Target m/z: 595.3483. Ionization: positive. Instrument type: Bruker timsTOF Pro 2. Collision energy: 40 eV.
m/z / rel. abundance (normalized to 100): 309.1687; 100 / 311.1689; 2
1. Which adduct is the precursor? [2M+Na]+
2. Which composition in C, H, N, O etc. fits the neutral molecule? C16H22N4O
3. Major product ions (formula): 309.1687 C16H22N4NaO+
